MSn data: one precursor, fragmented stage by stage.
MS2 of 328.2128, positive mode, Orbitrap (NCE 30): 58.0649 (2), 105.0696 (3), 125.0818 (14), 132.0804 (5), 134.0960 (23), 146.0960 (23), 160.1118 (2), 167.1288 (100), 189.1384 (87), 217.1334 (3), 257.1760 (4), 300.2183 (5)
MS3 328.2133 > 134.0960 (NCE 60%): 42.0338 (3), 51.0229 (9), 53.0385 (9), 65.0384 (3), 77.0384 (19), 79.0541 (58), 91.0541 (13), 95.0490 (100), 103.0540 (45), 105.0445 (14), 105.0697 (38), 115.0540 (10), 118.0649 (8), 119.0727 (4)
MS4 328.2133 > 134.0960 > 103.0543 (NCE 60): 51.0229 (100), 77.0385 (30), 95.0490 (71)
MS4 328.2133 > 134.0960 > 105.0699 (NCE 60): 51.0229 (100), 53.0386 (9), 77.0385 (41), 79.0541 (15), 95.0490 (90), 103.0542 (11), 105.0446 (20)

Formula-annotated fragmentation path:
C18H26N5O+ -(C9H14N4O)-> C9H12N+ -(CH5N)-> C8H7+
C18H26N5O+ -(C9H14N4O)-> C9H12N+ -(CH3N)-> C8H9+
Which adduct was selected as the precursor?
[M+H]+
What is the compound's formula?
C18H25N5O
Structure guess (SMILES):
CC(C)n1ncnc1CN1CCCNC(=O)C1Cc1ccccc1
